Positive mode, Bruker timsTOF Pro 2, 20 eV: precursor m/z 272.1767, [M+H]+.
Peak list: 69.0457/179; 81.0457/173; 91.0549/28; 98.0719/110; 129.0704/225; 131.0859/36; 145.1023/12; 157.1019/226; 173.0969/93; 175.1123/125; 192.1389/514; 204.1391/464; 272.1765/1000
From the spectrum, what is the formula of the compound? C16H21N3O. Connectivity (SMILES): c1ccc(C2(CNCc3ncc[nH]3)CCOCC2)cc1.
